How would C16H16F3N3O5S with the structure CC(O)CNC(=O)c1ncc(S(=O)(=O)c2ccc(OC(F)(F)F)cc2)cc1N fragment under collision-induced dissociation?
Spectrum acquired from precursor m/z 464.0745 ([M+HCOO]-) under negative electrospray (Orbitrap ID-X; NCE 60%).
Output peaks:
44.9980	127
80.0379	31
84.9906	992
92.0379	44
108.0329	260
149.0594	33
155.9999	65
167.0615	29
224.9834	999
231.0229	37
233.0386	26
317.0200	227
